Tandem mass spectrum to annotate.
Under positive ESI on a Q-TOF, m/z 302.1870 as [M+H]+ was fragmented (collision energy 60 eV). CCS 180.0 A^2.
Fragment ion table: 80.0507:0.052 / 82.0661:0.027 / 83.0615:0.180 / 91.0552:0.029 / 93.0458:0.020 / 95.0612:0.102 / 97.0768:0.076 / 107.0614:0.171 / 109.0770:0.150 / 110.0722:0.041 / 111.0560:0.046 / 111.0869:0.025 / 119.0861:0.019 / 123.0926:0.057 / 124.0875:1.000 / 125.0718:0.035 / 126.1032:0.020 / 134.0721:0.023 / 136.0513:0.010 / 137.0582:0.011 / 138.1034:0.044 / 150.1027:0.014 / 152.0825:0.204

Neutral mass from [M+H]+: 302.1870 - 1.0073 = 301.1797 Da.
Against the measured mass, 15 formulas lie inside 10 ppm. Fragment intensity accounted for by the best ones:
C14H24FN3O3 -1.5 ppm, 96%
C17H23N3O2 +2.3 ppm, 96%
C10H20FN9O +7.4 ppm, 98%
C14H27N3O2S -8.9 ppm, 94%
Tie-break: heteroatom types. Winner C17H23N3O2 (+2.3 ppm, RDBE 8); runner-up C10H20FN9O needs more element kinds.
Product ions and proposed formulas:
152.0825 C7H10N3O+, loss of C10H14O
124.0875 C6H10N3+, loss of C11H14O2
109.0770 C6H9N2+, loss of C11H15NO2
107.0614 C6H7N2+, loss of C11H17NO2
95.0612 C5H7N2+, loss of C12H17NO2
Final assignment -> N-(1,3,4-trimethyl-1H-pyrazol-5-yl)-2-(2,4,6-trimethylphenoxy)acetamide, C17H23N3O2, Cc1cc(C)c(OCC(=O)Nc2c(C)c(C)nn2C)c(C)c1
